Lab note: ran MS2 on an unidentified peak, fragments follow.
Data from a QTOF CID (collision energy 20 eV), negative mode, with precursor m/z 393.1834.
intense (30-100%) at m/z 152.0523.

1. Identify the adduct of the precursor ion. [M+HCOO]-
2. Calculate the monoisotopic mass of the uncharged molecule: 348.1849
3. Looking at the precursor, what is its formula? C20H26FN2O5-
4. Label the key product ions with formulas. 152.0523 C8H7FNO-
5. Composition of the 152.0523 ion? C8H7FNO-
6. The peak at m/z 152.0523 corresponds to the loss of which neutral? C12H19NO4
7. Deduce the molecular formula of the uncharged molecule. C19H25FN2O3
8. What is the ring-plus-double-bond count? 8
9. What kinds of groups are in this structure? amide; benzene ring; aryl fluoride
10. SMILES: c12cc(F)ccc1OCCN2C(=O)CC(C)NC(=O)C1CCCCC1
